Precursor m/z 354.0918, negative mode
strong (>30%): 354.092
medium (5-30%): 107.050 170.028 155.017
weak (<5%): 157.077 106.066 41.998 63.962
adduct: [M-H]-
neutral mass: 355.0991
candidate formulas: C18H17N3O3S (0.0 ppm), C14H21F3NO2PS (+2.3 ppm), C11H11F6N7 (+3.0 ppm), C12H19ClF5NO3 (+4.8 ppm); 48 CHNOPSFCl formulas within 5 ppm
formula: C18H17N3O3S
fragments: 170.028 C7H8NO2S-, 157.077 C10H9N2-, 155.017 C7H7O2S-, 41.998 CNO-
smiles: Cc1ccc(S(=O)(=O)NC(=O)c2ccn(Cc3ccccc3)n2)cc1
instrument: Orbitrap ID-X
collision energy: stepped or merged NCE 20/45/60
